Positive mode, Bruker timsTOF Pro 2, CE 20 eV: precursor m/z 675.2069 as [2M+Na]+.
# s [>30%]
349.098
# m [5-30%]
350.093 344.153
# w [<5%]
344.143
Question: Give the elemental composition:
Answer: C15H16F2N2O4
Question: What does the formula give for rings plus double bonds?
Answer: 8
